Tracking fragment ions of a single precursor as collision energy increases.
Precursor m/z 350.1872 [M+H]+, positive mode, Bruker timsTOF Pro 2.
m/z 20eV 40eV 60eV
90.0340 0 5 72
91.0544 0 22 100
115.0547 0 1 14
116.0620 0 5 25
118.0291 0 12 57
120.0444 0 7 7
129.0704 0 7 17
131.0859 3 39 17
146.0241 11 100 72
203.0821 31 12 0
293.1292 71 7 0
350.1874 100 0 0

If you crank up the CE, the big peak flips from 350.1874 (C21H24N3O2+) to 91.0544 (C7H7+).
{"fragments": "293.1292 C18H17N2O2+; 203.0821 C11H11N2O2+; 146.0241 C8H4NO2+; 131.0859 C10H11+; 129.0704 C10H9+; 118.0291 C7H4NO+; 116.0620 C9H8+; 115.0547 C9H7+", "formula": "C21H23N3O2", "smiles": "O=C(Nc1cccc(C(=O)N2CC(Cc3ccccc3)C2)c1)NC1CC1", "name": "1-[3-(3-benzylazetidine-1-carbonyl)phenyl]-3-cyclopropylurea"}
